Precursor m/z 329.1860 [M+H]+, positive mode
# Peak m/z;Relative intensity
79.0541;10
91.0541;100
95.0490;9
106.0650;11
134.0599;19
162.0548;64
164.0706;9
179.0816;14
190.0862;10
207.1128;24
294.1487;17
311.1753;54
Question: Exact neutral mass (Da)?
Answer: 328.1787
Question: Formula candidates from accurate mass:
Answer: C19H24N2O3 (+0.1 ppm), C10H26FN6O3P (-0.2 ppm), C16H25FN2O4 (-3.4 ppm); 19 CHNOPSFCl formulas within 5 ppm
Question: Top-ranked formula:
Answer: C19H24N2O3
Question: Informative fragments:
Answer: 91.0541 = benzyl/tropylium
Question: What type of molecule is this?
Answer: Benzoic acids and derivatives
Question: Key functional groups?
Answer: amide; phenol; alcohol; secondary amine; benzene ring
Question: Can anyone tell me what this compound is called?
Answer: labetalol
Question: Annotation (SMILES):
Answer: CC(CCc1ccccc1)NCC(O)c1ccc(O)c(C(N)=O)c1
Question: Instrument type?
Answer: Orbitrap ID-X, MSn scans merged into one pseudo-MS2
Question: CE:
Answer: merged NCE 15/20/30/40/60
